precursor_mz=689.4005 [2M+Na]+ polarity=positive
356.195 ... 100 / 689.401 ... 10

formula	C18H27N3O3
instrument	Bruker timsTOF Pro 2
collision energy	20/40/60 eV combined
ccs	267.5
